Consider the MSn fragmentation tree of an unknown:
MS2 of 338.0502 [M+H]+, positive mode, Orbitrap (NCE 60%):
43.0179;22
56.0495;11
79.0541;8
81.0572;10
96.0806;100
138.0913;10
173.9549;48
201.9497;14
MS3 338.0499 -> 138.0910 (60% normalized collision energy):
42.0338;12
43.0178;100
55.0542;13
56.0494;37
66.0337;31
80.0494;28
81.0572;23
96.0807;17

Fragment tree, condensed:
C14H17BrN3O2+ -(C6H5BrN2O)-> C8H12NO+
FORMULA: C14H16BrN3O2
SMILES: Cc1noc(C)c1C(C)(C)NC(=O)c1ccc(Br)cn1
